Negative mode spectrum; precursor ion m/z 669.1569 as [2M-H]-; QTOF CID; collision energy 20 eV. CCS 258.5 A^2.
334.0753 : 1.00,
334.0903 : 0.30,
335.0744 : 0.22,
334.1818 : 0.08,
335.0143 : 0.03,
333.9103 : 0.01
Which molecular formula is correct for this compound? C16H17NO5S.
